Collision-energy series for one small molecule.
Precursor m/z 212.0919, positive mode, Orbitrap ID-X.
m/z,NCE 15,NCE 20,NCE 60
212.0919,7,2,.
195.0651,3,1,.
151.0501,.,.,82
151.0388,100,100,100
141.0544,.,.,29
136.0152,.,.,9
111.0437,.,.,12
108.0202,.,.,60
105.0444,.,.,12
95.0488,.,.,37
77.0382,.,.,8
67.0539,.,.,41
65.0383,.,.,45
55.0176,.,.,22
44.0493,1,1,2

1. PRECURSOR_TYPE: [M+H]+
2. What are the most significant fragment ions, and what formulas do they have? 151.0388 C8H7O3+; 111.0437 C6H7O2+; 108.0202 C6H4O2+; 95.0488 C6H7O+; 67.0539 C5H7+; 65.0383 C5H5+; 55.0176 C3H3O+
3. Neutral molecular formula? C10H13NO4
4. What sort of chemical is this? Benzenoids / Phenols
5. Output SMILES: COc1cc(C(=O)NCCO)ccc1O
6. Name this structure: Bryonamide B
